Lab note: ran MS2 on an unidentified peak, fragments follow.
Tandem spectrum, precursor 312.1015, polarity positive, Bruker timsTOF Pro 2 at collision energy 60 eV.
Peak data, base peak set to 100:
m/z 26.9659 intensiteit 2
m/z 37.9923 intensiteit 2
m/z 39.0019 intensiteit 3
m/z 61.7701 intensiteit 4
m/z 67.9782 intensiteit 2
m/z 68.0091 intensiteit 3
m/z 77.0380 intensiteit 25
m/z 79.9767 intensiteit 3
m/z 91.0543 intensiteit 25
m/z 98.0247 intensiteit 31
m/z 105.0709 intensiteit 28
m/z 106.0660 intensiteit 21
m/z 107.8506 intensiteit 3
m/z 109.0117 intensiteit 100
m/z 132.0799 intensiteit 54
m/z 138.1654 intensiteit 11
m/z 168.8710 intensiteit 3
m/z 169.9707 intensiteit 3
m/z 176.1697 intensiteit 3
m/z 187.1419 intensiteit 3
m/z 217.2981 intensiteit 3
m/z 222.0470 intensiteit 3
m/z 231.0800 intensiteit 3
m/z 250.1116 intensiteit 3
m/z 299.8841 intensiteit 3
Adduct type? [M+H]+. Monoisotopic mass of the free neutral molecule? 311.0940. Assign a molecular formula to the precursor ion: C13H18N3O4S+. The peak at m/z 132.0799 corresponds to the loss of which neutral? C4H8N2O4S. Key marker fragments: 91.0543 = benzyl/tropylium; 77.0380 = phenyl. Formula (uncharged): C13H17N3O4S. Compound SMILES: O=C(N)NC(=O)CCN1CCS(=O)(=O)c2ccccc2C1.
